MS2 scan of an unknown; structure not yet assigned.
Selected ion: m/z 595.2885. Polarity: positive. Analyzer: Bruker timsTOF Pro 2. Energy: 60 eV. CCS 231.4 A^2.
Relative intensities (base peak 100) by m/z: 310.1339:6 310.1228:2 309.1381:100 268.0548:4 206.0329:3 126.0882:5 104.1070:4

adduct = [2M+Na]+
fragments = 309.1381 C14H20F2N2NaO2+, 126.0882 C5H13NNaO+, 104.1070 C5H14NO+
formula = C14H20F2N2O2
rdbe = 5
smiles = CC(C)C(CO)NC(=O)NCCc1cccc(F)c1F
